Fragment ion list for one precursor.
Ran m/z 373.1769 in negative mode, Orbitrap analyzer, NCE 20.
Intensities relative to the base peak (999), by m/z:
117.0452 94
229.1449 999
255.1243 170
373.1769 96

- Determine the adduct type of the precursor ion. [M-H]-
- State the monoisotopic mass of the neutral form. 374.1855
- Formula, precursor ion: C21H21N6O-
- Formula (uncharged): C21H22N6O
- Calculate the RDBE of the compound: 14
- Chemical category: N-phenylureas
- Inferred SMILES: c1cccc2nc(C3CC(NC(=O)Nc4ccc(C#N)cc4)CCN3C)[nH]c12
- Which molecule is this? Glasdegib
